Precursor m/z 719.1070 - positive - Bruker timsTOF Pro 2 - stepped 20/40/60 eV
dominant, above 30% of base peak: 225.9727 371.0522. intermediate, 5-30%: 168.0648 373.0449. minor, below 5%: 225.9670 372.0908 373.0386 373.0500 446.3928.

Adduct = [2M+Na]+
Formula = C16H16N2O3S2
Name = 2-[(2-methanesulfonylbenzenesulfinyl)methyl]-8-methylimidazo[1,2-a]pyridine
Smiles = Cc1cccn2cc(CS(=O)c3ccccc3S(C)(=O)=O)nc12
